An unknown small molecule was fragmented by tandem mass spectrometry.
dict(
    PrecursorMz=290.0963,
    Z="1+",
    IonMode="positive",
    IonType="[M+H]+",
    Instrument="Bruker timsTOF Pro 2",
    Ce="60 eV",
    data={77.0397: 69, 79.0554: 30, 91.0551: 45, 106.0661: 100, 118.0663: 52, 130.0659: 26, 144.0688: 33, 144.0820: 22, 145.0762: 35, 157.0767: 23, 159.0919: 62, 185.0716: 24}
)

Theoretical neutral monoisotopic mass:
289.0885
Q: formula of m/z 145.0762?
C9H9N2+
Q: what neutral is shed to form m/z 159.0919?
C4H5NO2S
What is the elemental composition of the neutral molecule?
C14H15N3O2S
Sum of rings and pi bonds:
9
Q: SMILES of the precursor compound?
CSCC(=O)Nc1ccc(Oc2ncccn2)cc1C
